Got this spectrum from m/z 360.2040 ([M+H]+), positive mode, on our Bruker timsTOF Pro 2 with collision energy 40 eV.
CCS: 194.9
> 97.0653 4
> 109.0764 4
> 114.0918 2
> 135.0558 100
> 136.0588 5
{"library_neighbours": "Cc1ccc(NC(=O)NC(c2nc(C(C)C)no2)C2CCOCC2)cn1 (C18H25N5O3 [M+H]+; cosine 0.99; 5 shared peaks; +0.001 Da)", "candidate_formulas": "C15H32ClF2N3S (-1.8 ppm), C18H25N5O3 (+2.7 ppm), C14H30FNO8 (+3.3 ppm), C10H30ClN9OS (-4.3 ppm), C18H28ClF2N3 (+7.6 ppm); 40 CHNOPSFCl formulas within 10 ppm", "formula": "C18H25N5O3", "fragments": "135.0558 C7H7N2O+, 109.0764 C6H9N2+, 97.0653 C6H9O+", "smiles": "Cc1cncc(NC(=O)NC(c2nc(C(C)C)no2)C2CCOCC2)c1"}
